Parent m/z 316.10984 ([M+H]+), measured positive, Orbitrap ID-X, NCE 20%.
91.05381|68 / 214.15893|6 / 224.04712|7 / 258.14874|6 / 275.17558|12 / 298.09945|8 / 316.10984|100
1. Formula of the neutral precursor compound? C18H18ClNO2
2. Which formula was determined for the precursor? C18H19ClNO2+
3. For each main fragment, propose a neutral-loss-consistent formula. 298.09945 C18H17ClNO+; 224.04712 C11H11ClNO2+; 91.05381 C7H7+
4. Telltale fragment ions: 91.05381 = benzyl/tropylium
5. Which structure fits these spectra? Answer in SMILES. O=C(O)C1CN(Cc2ccccc2)CC1c1ccc(Cl)cc1
